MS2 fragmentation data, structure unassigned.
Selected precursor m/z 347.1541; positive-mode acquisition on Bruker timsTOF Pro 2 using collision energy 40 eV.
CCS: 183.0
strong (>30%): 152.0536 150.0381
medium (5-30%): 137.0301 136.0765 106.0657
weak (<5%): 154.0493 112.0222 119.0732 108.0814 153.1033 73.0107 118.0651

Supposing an [M+H]+ ion, M works out to 347.1541 - 1.0073 = 346.1468 Da.
Tolerance 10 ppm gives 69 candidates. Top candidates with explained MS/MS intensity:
C17H22N4O2S +1.4 ppm, 99%
C14H23FN4O3S -1.9 ppm, 99%
C15H27N2O3PS -3.4 ppm, 97%
C16H27ClN2O2S -3.9 ppm, 97%
C10H19FN10OS +5.8 ppm, 97%
Coverage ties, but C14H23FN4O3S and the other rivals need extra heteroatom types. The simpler C17H22N4O2S is right (+1.4 ppm; RDBE 9).
Main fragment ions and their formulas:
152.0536 C8H10NS+, loss of C9H13N3O2
150.0381 C8H8NS+, loss of C9H15N3O2
137.0301 C7H7NS+, loss of C10H16N3O2
136.0765 C8H10NO+, loss of C9H13N3OS
112.0222 C5H6NS+, loss of C12H17N3O2
106.0657 C7H8N+, loss of C10H15N3O2S
Compound: C(NC(=O)NC(c1ncc(C)s1)C1CC1)c1ccc(C)nc1OC; Formula: C17H22N4O2S
